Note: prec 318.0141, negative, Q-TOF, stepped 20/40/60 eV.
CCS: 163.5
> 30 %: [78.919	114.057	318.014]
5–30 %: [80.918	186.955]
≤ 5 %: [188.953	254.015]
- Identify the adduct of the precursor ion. [M-H]-
- Chemical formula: C12H15BrFNO3
- Which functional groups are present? carboxylic acid; alcohol; tertiary amine; benzene ring; aryl fluoride; aryl bromide
- In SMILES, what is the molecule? CN(Cc1cc(Br)ccc1F)CC(C)(O)C(=O)O
